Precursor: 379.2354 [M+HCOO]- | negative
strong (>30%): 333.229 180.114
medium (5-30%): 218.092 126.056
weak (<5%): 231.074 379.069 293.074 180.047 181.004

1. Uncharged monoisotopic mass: 334.2369
2. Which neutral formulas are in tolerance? C18H30N4O2 (+1.0 ppm), C11H30N10S (-1.1 ppm), C16H35N2O3P (-4.0 ppm), C18H35FO2S (+9.0 ppm); 14 CHNOPSFCl formulas within 10 ppm
3. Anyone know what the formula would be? C18H30N4O2
4. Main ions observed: 333.229 C18H29N4O2-; 218.092 C11H12N3O2-; 180.114 C9H14N3O-; 126.056 C6H8NO2-
5. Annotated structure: Cc1n[nH]c(C)c1CC(C)C(=O)NCCC(=O)N1CCCCC1C
6. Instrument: Bruker timsTOF Pro 2
7. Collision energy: stepped 20/40/60 eV
8. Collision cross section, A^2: 188.5
